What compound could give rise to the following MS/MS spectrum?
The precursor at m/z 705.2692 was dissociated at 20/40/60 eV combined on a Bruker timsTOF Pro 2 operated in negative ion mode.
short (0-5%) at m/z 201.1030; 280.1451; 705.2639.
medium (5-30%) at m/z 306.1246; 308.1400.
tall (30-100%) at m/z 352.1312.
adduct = [2M-H]-
formula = C19H19N3O4
groups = carboxylic acid, amide, benzene ring, pyridine, piperidine
smiles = C1CCCC(C(=O)O)N1C(=O)c1cccc(NC(=O)c2cccnc2)c1
name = (2S)-1-[3-(pyridine-3-amido)benzoyl]piperidine-2-carboxylic acid
